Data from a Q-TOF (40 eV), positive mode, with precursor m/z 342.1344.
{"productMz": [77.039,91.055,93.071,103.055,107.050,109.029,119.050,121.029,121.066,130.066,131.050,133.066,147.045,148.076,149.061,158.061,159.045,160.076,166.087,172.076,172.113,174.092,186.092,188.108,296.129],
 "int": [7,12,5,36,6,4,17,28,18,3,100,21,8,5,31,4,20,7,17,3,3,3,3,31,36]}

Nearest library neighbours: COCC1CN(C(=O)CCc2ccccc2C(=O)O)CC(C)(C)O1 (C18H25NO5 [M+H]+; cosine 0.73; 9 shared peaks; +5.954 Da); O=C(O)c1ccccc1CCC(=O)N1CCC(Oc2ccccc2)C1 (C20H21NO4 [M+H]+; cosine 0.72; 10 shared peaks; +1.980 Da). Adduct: [M+H]+. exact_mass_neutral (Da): 341.1263. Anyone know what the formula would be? C19H19NO5. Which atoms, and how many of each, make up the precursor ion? C19H20NO5+. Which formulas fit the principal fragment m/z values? 296.129 C18H18NO3+; 188.108 C12H14NO+; 149.061 C9H9O2+; 131.050 C9H7O+; 103.055 C8H7+. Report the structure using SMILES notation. O=C(CCc1ccccc1C(=O)O)NCC1COc2ccccc2O1.
